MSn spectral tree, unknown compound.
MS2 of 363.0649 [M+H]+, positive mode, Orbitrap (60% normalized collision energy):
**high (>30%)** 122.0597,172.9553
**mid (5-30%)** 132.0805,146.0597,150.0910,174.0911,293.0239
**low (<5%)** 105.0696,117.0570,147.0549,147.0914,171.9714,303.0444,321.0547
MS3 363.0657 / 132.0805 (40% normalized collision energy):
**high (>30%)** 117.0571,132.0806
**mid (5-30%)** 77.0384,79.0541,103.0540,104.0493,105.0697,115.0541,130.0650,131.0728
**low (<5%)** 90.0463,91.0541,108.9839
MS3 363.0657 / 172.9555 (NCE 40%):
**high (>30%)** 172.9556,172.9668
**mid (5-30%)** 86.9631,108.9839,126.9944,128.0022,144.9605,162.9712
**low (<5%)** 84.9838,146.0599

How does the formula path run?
C18H17Cl2N2O2+, minus C9H7Cl2NO2 gives C9H10N+
C18H17Cl2N2O2+, minus C11H14N2O gives C7H3Cl2O+
{"formula": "C18H16Cl2N2O2", "smiles": "CC(=O)N1CCCc2ccc(NC(=O)c3ccc(Cl)cc3Cl)cc21"}
